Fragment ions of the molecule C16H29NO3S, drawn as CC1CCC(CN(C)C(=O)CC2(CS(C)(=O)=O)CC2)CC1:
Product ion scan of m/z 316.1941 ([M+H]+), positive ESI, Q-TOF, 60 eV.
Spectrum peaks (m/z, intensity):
69.0699	999	C5H9+
97.0648	783	C6H9O+
81.0011	720	CH5O2S+
109.1018	583	C8H13+
83.0499	563	C5H7O+
126.0922	536	C7H12NO+
85.0646	432	C5H9O+
67.0547	318	C5H7+
